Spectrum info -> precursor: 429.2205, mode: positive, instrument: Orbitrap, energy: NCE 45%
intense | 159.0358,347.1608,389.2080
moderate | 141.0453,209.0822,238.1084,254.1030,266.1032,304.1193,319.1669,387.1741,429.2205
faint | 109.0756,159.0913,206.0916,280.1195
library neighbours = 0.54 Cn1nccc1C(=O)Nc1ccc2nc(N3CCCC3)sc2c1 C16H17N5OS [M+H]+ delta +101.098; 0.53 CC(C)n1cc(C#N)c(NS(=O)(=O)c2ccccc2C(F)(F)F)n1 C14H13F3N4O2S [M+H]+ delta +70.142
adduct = [M+H]+
formula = C22H26F2N6O
fragments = 389.2080 C22H25N6O+, 387.1741 C19H21F2N6O+, 347.1608 C19H19N6O+
smiles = CC(C)n1c(N2CC3CN(C(=O)c4cn(C)nc4C(F)F)CC3C2)nc2ccccc21
